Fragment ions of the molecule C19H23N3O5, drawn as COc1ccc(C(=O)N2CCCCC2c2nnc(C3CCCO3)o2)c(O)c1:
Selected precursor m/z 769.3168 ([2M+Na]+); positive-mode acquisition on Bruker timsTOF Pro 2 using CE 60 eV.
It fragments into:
strong (>30%): 246.1223 [C11H17N3NaO2+]
medium (5-30%): 163.0488 [C6H8N2NaO2+] 173.0217 [C8H6NaO3+] 396.1539 [C19H23N3NaO5+]
